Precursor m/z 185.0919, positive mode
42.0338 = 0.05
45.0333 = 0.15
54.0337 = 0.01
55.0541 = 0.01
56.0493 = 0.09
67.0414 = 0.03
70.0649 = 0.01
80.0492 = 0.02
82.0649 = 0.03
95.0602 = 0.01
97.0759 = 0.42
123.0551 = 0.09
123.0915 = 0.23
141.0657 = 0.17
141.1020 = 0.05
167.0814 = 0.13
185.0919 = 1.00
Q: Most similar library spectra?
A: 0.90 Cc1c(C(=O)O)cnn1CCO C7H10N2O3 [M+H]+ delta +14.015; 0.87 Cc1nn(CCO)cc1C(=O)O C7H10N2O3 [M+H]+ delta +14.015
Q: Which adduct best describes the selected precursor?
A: [M+H]+
Q: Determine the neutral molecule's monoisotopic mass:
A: 184.0848
Q: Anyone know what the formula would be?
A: C8H12N2O3
Q: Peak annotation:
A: 167.0814 C8H11N2O2+; 141.1020 C7H13N2O+; 141.0657 C6H9N2O2+; 123.0915 C7H11N2+; 123.0551 C6H7N2O+; 97.0759 C5H9N2+; 45.0333 C2H5O+
Q: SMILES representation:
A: Cc1nn(CCO)c(C)c1C(=O)O
Q: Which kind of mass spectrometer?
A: Orbitrap ID-X, MSn scans merged into one pseudo-MS2
Q: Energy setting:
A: NCE 20/30/40/45/60 merged
